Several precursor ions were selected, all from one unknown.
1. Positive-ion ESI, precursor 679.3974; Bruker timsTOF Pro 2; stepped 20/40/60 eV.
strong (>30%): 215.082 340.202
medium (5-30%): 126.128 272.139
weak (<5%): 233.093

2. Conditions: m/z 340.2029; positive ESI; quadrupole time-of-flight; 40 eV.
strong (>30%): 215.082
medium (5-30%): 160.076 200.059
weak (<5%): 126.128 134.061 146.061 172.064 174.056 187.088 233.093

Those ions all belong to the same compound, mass 339.1951 from 679.3974 as [2M+H]+, 339.1956 from 340.2029 as [M+H]+.
Q: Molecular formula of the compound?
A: C20H25N3O2
Q: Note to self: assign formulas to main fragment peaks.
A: from the [M+H]+ precursor, 215.082 C12H11N2O2+; 200.059 C11H8N2O2+
Q: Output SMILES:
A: COc1cccc(-c2nc(C(=O)N(C3CCCC3)C3CC3)c(C)[nH]2)c1
Q: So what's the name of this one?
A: N-cyclopentyl-N-cyclopropyl-2-(3-methoxyphenyl)-5-methyl-1H-imidazole-4-carboxamide
